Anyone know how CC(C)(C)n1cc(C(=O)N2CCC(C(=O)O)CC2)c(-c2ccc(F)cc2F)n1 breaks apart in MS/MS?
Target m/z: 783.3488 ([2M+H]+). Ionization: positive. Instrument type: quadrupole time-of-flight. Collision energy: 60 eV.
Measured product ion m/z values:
112.0787	3
130.0864	6
263.0995	82
336.1151	36
392.1778	100
CCS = 272.5
